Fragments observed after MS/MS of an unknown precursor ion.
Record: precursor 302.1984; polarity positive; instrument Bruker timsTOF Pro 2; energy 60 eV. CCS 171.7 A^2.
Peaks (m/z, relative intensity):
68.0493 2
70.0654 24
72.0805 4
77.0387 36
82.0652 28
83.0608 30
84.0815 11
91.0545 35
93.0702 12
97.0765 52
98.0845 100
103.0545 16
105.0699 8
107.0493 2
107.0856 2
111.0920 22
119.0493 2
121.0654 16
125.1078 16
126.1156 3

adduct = [M+H]+
neutral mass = 301.1903
diagnostic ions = 77.0387 = phenyl
formula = C16H23N5O
rdbe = 8
smiles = Cn1cnnc1CN1CCN(CCOc2ccccc2)CC1
